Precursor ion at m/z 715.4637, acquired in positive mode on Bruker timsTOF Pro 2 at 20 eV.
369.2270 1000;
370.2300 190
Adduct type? [2M+Na]+. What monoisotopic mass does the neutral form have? 346.2369. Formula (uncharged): C19H30N4O2.
